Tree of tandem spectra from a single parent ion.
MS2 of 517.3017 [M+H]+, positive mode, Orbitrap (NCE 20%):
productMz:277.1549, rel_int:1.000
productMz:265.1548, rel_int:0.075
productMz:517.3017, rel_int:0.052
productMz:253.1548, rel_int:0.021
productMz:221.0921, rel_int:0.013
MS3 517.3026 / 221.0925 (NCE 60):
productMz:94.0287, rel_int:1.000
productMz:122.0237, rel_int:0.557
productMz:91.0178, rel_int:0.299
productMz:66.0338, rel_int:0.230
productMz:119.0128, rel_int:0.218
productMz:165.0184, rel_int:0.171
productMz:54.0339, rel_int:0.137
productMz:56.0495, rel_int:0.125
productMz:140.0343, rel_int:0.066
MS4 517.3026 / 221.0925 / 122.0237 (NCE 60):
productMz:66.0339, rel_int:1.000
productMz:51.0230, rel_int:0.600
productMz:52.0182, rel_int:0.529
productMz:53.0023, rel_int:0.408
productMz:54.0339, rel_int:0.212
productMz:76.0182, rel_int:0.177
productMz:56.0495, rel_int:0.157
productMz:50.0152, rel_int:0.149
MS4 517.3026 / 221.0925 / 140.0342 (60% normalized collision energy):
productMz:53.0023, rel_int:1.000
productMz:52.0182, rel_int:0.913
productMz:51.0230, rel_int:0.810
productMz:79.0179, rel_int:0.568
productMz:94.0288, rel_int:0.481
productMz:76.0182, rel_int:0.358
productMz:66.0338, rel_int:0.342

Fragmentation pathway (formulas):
C27H41N4O6+, minus C16H28N2O3 gives C11H13N2O3+, minus C5H9NO gives C6H4NO2+
- Proposed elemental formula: C27H40N4O6
- Identify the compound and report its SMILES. CCCCN1C(=O)C(=CC=CC2C(=O)N(CCCC)C(=O)N(CCCC)C2=O)C(=O)N(CCCC)C1=O
- So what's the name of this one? DiBAC4(3)
